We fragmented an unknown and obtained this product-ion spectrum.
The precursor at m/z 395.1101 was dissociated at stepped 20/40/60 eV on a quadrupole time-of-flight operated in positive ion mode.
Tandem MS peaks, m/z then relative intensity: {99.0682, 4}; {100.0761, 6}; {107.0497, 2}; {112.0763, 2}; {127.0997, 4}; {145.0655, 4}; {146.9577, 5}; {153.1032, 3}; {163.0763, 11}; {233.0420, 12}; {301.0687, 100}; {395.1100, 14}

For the [M+H]+ case the neutral comes to 395.1101 - 1.0073 = 394.1028 Da.
Mass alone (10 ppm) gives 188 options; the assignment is C18H22N2O4S2, error +1.8 ppm, RDBE 9.
Annotated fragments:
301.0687 C12H17N2O3S2+, loss of C6H6O
163.0763 C10H11O2+, loss of C8H12N2O2S2
146.9577 C4H3O2S2+, loss of C14H20N2O2
100.0761 C5H10NO+, loss of C13H13NO3S2
99.0682 C5H9NO+, loss of C13H14NO3S2
Hence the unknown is O=C(CCCOc1ccccc1)N1CCN(S(=O)(=O)c2cccs2)CC1, corresponding to C18H22N2O4S2.
